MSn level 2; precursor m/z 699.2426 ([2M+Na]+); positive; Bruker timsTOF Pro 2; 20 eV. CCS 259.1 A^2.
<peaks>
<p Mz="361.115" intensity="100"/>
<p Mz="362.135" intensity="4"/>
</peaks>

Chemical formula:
C19H18N2O4
